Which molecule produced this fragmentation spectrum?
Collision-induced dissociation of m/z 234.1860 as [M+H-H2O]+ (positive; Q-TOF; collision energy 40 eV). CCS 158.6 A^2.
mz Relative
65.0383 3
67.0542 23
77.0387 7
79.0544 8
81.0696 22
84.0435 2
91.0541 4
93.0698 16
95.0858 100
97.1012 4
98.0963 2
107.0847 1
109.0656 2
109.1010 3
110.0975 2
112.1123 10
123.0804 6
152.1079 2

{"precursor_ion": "C15H24NO+", "fragments": "95.0858 C7H11+; 81.0696 C6H9+; 67.0542 C5H7+", "formula": "C15H25NO2", "groups": "amide; alcohol", "smiles": "C1CCC=C(CC(=O)NCC2CCCC(O)C2)C1"}
